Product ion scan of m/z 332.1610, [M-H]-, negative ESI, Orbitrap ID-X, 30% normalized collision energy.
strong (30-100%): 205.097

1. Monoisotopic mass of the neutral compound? 333.1689
2. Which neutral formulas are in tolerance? C11H24N7O3P (+1.4 ppm), C17H23N3O4 (-1.7 ppm), C12H23F4N3O3 (+2.2 ppm), C17H29ClFNS (-3.2 ppm), C17H26ClF2NO (+3.5 ppm); 16 CHNOPSFCl formulas within 5 ppm
3. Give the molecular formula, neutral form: C17H23N3O4
4. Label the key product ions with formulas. 205.097 C11H13N2O2-
5. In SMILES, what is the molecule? COC(=O)N1CCc2ccc(NC(=O)NC3CCOCC3)cc2C1
